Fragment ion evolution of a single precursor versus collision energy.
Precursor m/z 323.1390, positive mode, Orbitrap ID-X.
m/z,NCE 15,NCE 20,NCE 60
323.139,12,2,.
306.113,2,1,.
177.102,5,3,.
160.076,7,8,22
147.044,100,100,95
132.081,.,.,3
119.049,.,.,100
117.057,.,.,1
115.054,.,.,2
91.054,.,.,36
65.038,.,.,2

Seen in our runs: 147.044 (C9H7O2+) tops the low-energy scan, 119.049 (C8H7O+) tops the high-energy scan.
ADDUCT	[M+H]+
FRAGMENTS	160.076 C10H10NO+; 147.044 C9H7O2+; 119.049 C8H7O+; 91.054 C7H7+
FORMULA	C19H18N2O3
NAME	N-(p-Coumaroyl) Serotonin
SMILES	O=C(C=Cc1ccc(O)cc1)NCCc1c[nH]c2ccc(O)cc12
MAIN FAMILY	Asteraceae
